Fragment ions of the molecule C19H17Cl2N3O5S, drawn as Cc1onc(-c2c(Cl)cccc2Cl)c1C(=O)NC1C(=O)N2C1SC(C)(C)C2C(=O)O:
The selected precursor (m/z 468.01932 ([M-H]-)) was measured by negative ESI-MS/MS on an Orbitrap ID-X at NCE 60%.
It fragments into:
# > 30 %
41.99805 [CNO-]	74.99040	83.01326 [C4H3O2-]	191.00084	233.01111
# 5–30 %
57.97512 [CNS-]	65.99795 [C3NO-]	70.98296 [C2HNS-]	72.99855 [C2H3NS-]	82.02924 [C4H4NO-]	159.97176	168.04465	190.00569	212.01634	225.98265	258.01889
